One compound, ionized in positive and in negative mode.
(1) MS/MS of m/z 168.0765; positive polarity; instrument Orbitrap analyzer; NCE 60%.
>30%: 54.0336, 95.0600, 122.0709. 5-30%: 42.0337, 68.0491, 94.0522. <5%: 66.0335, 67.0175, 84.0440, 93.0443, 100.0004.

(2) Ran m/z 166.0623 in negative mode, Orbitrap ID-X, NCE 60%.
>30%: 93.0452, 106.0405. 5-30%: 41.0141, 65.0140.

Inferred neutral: 167.0692 from 168.0765 as [M+H]+; 167.0696 from 166.0623 as [M-H]-
FORMULA: C7H9N3O2
FRAGMENTS: from the [M+H]+ precursor, 122.0709 C6H8N3+; 95.0600 C5H7N2+; 94.0522 C5H6N2+; 42.0337 C2H4N+
SMILES: Cc1cc(NCC(=O)O)ncn1
